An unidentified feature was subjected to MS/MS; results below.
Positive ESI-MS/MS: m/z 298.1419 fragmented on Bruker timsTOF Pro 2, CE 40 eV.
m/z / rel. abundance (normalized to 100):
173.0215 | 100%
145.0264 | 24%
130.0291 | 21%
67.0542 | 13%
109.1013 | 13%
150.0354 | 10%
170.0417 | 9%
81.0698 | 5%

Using [M+H-H2O]+, the arithmetic 298.1419 + 17.0033 gives 315.1452 Da for M.
38 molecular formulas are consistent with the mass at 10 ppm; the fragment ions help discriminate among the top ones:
C16H20F3NO2 +1.8 ppm, 100%
C14H17N7O2 +2.6 ppm, 95%
C9H17F4N7O +6.7 ppm, 100%
Fragment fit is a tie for C16H20F3NO2 and C9H17F4N7O. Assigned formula C16H20F3NO2 (+1.8 ppm, RDBE 6).
Taking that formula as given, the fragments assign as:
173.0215 C8H4F3O+, loss of C8H15N
145.0264 C7H4F3+, loss of C9H15NO
130.0291 C8H4NO+, loss of C8H15F3
109.1013 C8H13+, loss of C8H6F3NO
67.0542 C5H7+, loss of C11H12F3NO
Fragment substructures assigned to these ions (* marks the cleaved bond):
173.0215 *C(=O)c1ccccc1C(F)(F)F
145.0264 *c1ccccc1C(F)(F)F
130.0291 *CNC(=O)c1ccccc1*
109.1013 *CC1(*)CCCCCC1
Output: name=N-[(1-hydroxycycloheptyl)methyl]-2-(trifluoromethyl)benzamide; formula=C16H20F3NO2; smiles=c1cccc(C(F)(F)F)c1C(=O)NCC1(O)CCCCCC1
